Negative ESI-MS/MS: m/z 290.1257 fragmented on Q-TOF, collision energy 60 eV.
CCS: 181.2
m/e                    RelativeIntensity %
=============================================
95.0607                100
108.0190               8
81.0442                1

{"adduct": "[M-H]-", "candidate_formulas": "C11H19F2N5S (+0.2 ppm), C13H17N5O3 (-0.6 ppm), C8H20F3N5OS (-3.7 ppm), C10H18FN5O4 (-4.5 ppm); 18 CHNOPSFCl formulas within 10 ppm", "formula": "C13H17N5O3", "fragments": "108.0190 C4H2N3O-, 95.0607 C5H7N2-", "rdbe": "8", "smiles": "Cc1cc(C)n(CCC(=O)Nc2cnn(CC(=O)O)c2)n1"}
